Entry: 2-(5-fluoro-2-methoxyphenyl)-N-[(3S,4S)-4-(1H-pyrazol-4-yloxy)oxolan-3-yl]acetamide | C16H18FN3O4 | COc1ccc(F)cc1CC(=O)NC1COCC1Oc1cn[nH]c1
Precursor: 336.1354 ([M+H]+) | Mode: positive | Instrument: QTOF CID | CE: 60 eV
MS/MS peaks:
83.030 (16) (C5H4F+)
85.040 (7) (C3H5N2O+)
109.045 (100) (C7H6F+)
111.061 (5) (C7H8F+)
139.056 (15) (C8H8FO+)
Collision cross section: 172.8
